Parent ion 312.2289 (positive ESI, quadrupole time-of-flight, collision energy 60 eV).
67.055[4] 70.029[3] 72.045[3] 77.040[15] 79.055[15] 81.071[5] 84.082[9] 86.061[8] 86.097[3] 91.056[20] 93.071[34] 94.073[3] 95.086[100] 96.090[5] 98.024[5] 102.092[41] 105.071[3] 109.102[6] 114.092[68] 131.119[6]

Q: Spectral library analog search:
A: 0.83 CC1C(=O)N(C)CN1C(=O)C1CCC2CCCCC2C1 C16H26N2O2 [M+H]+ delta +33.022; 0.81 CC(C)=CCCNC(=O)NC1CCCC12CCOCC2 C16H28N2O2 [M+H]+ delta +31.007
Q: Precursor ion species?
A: [M+H]+
Q: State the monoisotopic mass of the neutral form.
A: 311.2209
Q: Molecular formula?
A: C16H29N3O3
Q: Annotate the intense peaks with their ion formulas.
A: 114.092 C6H12NO+, 102.092 C5H12NO+, 95.086 C7H11+
Q: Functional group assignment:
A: amide; urea
Q: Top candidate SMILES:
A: CCCNC(=O)CCNC(=O)NC1CCCC12CCOCC2
